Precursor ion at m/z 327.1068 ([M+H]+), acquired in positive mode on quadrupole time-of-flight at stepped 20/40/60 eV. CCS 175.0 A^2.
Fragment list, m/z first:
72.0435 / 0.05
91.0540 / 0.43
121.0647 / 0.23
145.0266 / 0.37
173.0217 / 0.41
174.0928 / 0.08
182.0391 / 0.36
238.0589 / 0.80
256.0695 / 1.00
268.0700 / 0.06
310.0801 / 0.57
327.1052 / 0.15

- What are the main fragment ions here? 310.0801 C14H11F3N3O2+; 256.0695 C11H9F3N3O+; 238.0589 C11H7F3N3+
- Which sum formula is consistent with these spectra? C14H13F3N4O2
- Does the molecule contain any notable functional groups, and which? amide; benzene ring; pyrazole; trifluoromethyl
- What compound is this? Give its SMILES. NC(=O)CCn1ccc(NC(=O)c2ccc(C(F)(F)F)cc2)n1
- Name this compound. N-[1-(2-carbamoylethyl)-1H-pyrazol-3-yl]-4-(trifluoromethyl)benzamide
